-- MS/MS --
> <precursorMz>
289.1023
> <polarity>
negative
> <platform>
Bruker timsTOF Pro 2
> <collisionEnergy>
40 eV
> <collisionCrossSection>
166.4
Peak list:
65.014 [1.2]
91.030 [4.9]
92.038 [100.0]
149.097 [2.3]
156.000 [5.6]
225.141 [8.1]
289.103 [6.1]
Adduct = [M-H]-
Formula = C15H18N2O2S
Groups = aniline nitrogen, sulfonamide, benzene ring, pyridine
Smiles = Cc1cc(C)c(C)c(S(=O)(=O)Nc2ccncc2)c1C
